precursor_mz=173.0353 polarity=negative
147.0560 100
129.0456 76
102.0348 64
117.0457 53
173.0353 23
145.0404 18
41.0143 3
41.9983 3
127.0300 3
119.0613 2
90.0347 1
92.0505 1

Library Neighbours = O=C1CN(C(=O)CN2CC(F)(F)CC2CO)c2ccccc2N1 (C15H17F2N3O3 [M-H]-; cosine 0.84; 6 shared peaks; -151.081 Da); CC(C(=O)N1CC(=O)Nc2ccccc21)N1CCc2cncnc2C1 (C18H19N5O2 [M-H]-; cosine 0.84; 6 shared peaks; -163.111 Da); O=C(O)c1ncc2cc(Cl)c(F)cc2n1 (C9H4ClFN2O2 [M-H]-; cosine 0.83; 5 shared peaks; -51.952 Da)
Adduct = [M-H]-
Formula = C9H6N2O2
Neutral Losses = CO (carbon monoxide) to 145.0404; CO2 (carbon dioxide) to 129.0456
Name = Quinoxaline-6-carboxylic acid
Smiles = O=C(O)c1ccc2nccnc2c1
Instrument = Orbitrap ID-X, MSn scans merged into one pseudo-MS2
Collision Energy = merged NCE 20/30/40/60
